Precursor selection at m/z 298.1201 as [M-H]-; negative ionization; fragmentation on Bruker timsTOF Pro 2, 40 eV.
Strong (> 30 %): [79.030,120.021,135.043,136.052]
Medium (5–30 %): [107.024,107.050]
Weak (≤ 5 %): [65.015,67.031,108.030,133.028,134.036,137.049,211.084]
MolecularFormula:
C16H17N3O3
Formula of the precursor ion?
C16H16N3O3-
Can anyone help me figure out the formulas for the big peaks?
136.052 C6H6N3O-, 120.021 C5H2N3O-, 107.024 C5H3N2O-, 79.030 C4H3N2-
Substructures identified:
carboxylic acid, amide, benzene ring
Assigned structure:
Cc1ccc(C)c(CN(C)C(=O)c2cnc(C(=O)O)cn2)c1
